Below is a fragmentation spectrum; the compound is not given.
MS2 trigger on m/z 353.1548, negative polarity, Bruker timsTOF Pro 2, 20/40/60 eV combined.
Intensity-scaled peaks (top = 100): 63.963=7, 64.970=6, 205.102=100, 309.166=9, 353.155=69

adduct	[M-H]-
neutral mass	354.1613
precursor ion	C17H25N2O4S-
fragments	309.166 C16H25N2O2S-, 205.102 C8H17N2O2S-, 64.970 HO2S-, 63.963 O2S-
neutral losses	CO2 (carbon dioxide) to 309.166
formula	C17H26N2O4S
rdbe	6
groups	carboxylic acid; tertiary amine; sulfonamide; benzene ring; piperazine
name	4-ethyl-3-{[4-(2-methylpropyl)piperazin-1-yl]sulfonyl}benzoic acid
smiles	CCc1ccc(C(=O)O)cc1S(=O)(=O)N1CCN(CC(C)C)CC1
